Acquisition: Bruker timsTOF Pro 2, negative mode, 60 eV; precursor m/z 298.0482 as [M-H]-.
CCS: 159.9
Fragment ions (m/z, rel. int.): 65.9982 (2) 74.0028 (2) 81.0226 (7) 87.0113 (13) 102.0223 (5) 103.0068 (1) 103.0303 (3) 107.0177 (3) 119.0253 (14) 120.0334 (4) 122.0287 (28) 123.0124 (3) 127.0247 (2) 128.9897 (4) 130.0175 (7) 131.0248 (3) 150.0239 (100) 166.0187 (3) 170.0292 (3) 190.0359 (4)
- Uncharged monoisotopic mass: 299.0551
- Best-matching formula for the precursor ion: C9H11F3N3O3S-
- Interpreted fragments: 120.0334 C6H4N2O-; 119.0253 C6H3N2O-; 102.0223 C6H2N2-
- What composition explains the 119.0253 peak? C6H3N2O-
- If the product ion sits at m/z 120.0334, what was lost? C3H7F3NO2S
- Molecular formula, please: C9H12F3N3O3S
- Hydrogen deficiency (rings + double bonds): 4
- Functional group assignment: amide; sulfonamide; trifluoromethyl
- Please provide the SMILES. CN(C)S(=O)(=O)c1c[nH]c(C(=O)NCC(F)(F)F)c1
